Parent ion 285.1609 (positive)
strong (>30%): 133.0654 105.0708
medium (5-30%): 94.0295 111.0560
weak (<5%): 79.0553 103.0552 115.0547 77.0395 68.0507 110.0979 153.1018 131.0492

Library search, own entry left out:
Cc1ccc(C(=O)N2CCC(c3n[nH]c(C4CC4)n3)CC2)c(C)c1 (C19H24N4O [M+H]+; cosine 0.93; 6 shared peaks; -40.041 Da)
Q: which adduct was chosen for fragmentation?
[M+H]+
Monoisotopic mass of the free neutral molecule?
284.1525
Chemical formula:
C17H20N2O2
Anything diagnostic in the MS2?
77.0395 = phenyl
Hydrogen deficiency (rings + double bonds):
9
Functional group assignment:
amide, phenol, benzene ring
Proposed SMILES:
CC(C)n1cccc1C(=O)NC1CCc2c(O)cccc21
Which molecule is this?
N-(4-hydroxy-2,3-dihydro-1H-inden-1-yl)-1-(propan-2-yl)-1H-pyrrole-2-carboxamide
Which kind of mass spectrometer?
Bruker timsTOF Pro 2
CE:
40 eV
Collision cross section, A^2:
169.2
